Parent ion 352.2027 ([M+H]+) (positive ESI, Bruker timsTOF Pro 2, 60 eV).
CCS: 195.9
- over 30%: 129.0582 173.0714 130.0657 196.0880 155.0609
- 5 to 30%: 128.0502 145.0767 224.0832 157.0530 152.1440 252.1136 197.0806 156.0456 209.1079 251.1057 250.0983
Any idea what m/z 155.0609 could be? C10H7N2+
State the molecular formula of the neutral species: C21H25N3O2
Substructures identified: amide; lactam; benzene ring; pyridine
Tentative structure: C1CCCCC1N1CCCC(NC(=O)c2ccnc3ccccc23)C1=O
